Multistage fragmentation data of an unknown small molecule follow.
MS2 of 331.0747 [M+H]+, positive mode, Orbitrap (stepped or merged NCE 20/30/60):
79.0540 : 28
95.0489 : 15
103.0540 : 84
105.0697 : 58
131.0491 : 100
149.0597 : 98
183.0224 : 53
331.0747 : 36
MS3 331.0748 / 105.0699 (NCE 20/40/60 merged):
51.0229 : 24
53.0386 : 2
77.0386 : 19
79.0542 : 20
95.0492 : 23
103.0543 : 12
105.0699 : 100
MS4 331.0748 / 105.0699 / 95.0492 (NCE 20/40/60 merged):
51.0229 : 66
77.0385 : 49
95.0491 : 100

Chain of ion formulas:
C16H15N2O4S+, minus C8H6N2O4S gives C8H9+
What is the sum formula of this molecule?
C16H14N2O4S
Structure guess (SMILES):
N#Cc1ccccc1S(=O)(=O)NCCc1cccc(C(=O)O)c1
